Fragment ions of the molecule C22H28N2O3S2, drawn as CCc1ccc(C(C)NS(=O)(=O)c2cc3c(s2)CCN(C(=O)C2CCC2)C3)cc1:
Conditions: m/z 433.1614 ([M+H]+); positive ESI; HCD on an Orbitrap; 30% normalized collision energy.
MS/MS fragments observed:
LARGE (>30%): 133.101 [C10H13+] | MEDIUM (5-30%): 55.054 [C4H7+] / 220.079 [C12H14NOS+] / 301.068 [C12H17N2O3S2+] / 327.083 [C14H19N2O3S2+] | SMALL (<5%): 83.049 [C5H7O+] / 105.070 [C8H9+] / 219.026 [C7H11N2O2S2+] / 433.161 [C22H29N2O3S2+]
